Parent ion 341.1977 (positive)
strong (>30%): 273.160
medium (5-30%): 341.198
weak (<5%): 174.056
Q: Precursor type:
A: [M+H]+
Q: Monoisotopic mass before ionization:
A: 340.1899
Q: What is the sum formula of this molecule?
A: C19H24N4O2
Q: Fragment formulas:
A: 273.160 C16H21N2O2+
Q: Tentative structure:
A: n1ccn(CC(NC(=O)c2ccc3c(c2)CCC(=O)N3)C(C)(C)C)c1
Q: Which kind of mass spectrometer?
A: Bruker timsTOF Pro 2
Q: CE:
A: 20 eV
Q: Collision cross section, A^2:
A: 192.7
